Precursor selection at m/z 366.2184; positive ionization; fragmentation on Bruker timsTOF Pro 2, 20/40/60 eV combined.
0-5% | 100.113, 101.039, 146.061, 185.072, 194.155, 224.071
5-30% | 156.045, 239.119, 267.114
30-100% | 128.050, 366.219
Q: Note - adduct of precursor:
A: [M+H]+
Q: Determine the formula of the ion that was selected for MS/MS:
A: C22H28N3O2+
Q: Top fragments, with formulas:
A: 267.114 C16H15N2O2+; 239.119 C15H15N2O+; 156.045 C10H6NO+; 128.050 C9H6N+; 100.113 C6H14N+
Q: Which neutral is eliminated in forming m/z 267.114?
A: C6H13N
Q: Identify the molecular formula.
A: C22H27N3O2
Q: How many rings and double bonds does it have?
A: 11
Q: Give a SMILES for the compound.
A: O=C(c1nccc2ccccc12)N1CCC(C(=O)N2CCCCCC2)CC1
Q: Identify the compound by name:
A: 1-[4-(azepane-1-carbonyl)piperidine-1-carbonyl]isoquinoline
